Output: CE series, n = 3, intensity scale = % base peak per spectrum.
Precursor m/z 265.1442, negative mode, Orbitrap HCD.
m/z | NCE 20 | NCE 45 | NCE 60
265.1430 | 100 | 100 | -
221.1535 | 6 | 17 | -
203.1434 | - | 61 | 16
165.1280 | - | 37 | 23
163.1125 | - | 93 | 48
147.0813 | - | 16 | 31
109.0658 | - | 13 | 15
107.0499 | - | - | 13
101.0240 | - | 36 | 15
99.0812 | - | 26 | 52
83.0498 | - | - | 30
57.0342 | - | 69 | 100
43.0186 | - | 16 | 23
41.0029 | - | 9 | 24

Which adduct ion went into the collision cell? [M-H]-. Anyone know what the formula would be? C15H22O4. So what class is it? Diterpenoids. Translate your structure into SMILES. CC1C(=O)CC2C3C(O)CC(C(=O)O)C12CC3(C)C.
